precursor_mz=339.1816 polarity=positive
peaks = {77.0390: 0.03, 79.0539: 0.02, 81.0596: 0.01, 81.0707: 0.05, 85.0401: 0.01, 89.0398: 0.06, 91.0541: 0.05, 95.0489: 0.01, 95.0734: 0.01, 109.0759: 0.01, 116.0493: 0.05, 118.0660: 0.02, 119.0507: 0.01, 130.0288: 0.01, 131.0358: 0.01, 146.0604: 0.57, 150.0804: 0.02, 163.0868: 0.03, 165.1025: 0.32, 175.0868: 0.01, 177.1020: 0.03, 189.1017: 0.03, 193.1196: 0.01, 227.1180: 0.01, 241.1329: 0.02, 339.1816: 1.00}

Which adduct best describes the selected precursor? [M+H]+
Neutral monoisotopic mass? 338.1743
Formulas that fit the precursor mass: C19H22N4O2 (+0.1 ppm), C11H24ClFN8O (-0.7 ppm), C11H26N6O4S (+2.1 ppm), C14H23ClN8 (+2.7 ppm), C12H27FN6S2 (+6.1 ppm); 36 CHNOPSFCl formulas within 10 ppm
Deduce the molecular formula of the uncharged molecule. C19H22N4O2
Precursor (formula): C19H23N4O2+
Which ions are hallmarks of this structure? 91.0541 = benzyl/tropylium; 77.0390 = phenyl
Please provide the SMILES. COc1cc(CN2CCC3(CC2)CC3c2nnc(C)o2)ccc1C#N
Exam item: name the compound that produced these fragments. 2-methoxy-4-{[1-(5-methyl-1,3,4-oxadiazol-2-yl)-6-azaspiro[2.5]octan-6-yl]methyl}benzonitrile
Which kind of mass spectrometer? Bruker timsTOF Pro 2
Energy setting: 20/40/60 eV combined
Collision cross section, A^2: 183.7
